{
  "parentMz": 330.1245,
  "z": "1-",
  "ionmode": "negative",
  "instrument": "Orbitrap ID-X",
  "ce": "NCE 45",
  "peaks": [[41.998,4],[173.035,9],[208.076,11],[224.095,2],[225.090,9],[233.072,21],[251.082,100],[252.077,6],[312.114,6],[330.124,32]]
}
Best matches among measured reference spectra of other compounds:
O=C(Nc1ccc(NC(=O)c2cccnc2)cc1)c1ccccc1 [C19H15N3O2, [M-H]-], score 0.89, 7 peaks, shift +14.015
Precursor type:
[M-H]-
Neutral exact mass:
331.1321
Formula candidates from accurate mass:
C20H17N3O2 (-0.9 ppm), C10H23F2N5OS2 (+1.7 ppm), C14H23Cl2N5 (-3.8 ppm); 28 CHNOPSFCl formulas within 5 ppm
Predicted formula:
C20H17N3O2
What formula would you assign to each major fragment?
312.114 C20H14N3O-, 252.077 C14H10N3O2-, 251.082 C15H11N2O2-, 233.072 C15H9N2O-, 208.076 C14H10NO-, 173.035 C9H5N2O2-, 41.998 CNO-
What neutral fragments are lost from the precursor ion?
H2O (water) to 312.114; C6H6 (benzene) to 252.077
Tentative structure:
Cc1cc(NC(=O)c2ccncc2)ccc1NC(=O)c1ccccc1
